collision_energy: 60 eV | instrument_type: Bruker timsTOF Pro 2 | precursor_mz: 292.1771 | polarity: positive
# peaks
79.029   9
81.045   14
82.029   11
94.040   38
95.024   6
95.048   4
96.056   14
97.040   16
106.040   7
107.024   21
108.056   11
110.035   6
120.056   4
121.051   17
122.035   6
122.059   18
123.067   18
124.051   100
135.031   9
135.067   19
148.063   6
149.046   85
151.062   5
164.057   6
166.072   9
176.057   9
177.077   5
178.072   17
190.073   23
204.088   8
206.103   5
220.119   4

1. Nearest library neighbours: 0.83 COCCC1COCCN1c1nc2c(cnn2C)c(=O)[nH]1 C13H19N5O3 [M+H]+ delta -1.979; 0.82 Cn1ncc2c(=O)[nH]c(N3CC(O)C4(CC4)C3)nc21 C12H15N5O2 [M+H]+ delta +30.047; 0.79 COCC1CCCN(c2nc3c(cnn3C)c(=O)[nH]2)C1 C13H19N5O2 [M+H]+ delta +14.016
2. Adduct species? [M+H]+
3. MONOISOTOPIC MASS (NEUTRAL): 291.1695
4. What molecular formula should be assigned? C14H21N5O2
5. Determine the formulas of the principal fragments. 190.073 C8H8N5O+, 149.046 C6H5N4O+, 123.067 C5H7N4+
6. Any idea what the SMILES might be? CCC1CN(c2nc3c(cnn3C)c(=O)[nH]2)C(CC)CO1
